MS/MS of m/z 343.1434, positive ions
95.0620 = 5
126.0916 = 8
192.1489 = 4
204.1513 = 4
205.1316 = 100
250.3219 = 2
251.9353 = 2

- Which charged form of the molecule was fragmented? [M+Na]+
- Neutral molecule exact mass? 320.1536
- Possible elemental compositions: C10H21FN8OS (-0.4 ppm), C17H21FN2O3 (+1.7 ppm), C15H23F3N2S (+2.4 ppm), C13H20N8S (+3.2 ppm), C11H23F3N2O5 (-5.4 ppm); 33 CHNOPSFCl formulas within 10 ppm
- Composition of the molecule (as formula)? C17H21FN2O3
- Give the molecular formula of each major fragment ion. 205.1316 C10H18N2NaO+; 126.0916 C7H12NO+
- Groups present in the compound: amide; phenol; benzene ring; aryl fluoride
- What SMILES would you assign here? O=C(NC1(C(=O)NCC2CC2)CCCC1)c1c(O)cccc1F
- What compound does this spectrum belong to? N-{1-[(cyclopropylmethyl)carbamoyl]cyclopentyl}-2-fluoro-6-hydroxybenzamide
- Which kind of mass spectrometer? Bruker timsTOF Pro 2
- CE: 40 eV
- CCS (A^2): 184.8
